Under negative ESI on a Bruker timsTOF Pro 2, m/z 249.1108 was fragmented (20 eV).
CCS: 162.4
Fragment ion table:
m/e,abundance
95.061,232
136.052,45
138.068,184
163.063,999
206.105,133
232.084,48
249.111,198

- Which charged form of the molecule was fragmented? [M-H]-
- Candidate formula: C10H14N6O2
- Propose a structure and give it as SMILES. CCc1cc(-c2nc(C(C)NC(N)=O)no2)n[nH]1
